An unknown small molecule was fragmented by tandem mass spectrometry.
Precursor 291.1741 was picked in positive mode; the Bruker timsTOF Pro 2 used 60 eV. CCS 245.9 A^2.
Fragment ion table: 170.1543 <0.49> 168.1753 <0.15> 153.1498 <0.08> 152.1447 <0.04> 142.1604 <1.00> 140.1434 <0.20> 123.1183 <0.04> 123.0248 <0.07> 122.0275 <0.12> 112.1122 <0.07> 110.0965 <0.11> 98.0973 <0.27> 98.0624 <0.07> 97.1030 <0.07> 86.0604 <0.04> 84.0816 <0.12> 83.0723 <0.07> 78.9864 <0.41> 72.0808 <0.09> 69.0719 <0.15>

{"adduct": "[M+H]+", "formula": "C13H26N2O3S", "smiles": "CCCC1CCCN(C(=O)C(C)NS(C)(=O)=O)CC1", "name": "N-[1-oxo-1-(4-propylazepan-1-yl)propan-2-yl]methanesulfonamide"}
